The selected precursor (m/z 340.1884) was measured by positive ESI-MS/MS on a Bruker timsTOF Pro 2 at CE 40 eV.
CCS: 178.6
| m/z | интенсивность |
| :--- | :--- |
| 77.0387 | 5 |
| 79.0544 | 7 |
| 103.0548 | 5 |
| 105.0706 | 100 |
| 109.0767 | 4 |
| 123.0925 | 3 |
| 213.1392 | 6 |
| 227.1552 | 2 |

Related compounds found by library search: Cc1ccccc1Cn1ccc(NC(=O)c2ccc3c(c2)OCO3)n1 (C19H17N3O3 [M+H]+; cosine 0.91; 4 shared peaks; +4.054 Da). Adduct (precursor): [M+H]+. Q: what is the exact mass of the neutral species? 339.1808. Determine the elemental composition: C17H21N7O. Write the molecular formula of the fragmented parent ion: C17H22N7O+. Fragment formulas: 213.1392 C14H17N2+; 109.0767 C6H9N2+; 105.0706 C8H9+; 103.0548 C8H7+; 79.0544 C6H7+; 77.0387 C6H5+. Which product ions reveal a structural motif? 77.0387 = phenyl. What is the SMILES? C(Cc1c(C)nn(Cc2ccc(C)cc2)c1C)C(=O)Nc1nnn[nH]1.
